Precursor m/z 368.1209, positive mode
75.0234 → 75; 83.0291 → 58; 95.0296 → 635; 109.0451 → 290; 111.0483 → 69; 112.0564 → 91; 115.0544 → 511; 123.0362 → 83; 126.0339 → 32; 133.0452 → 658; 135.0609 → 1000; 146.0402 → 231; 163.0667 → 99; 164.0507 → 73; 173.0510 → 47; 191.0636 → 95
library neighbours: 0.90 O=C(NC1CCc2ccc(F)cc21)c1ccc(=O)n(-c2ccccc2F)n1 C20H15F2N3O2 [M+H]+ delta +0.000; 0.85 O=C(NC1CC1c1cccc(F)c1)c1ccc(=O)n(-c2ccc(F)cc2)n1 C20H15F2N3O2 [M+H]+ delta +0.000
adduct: [M+H]+
neutral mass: 367.1132
candidate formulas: C21H19FNO2P (-0.3 ppm), C14H20ClF6NO (-0.4 ppm), C20H15F2N3O2 (+1.1 ppm), C14H26Cl2F3NS (+5.8 ppm), C8H21F3N7O2PS (-8.4 ppm); 109 CHNOPSFCl formulas within 10 ppm
formula: C20H15F2N3O2
smiles: O=C(NC1CCc2cc(F)ccc21)c1ccc(=O)n(-c2ccc(F)cc2)n1
instrument: Bruker timsTOF Pro 2
collision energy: 60 eV
ccs: 190.8
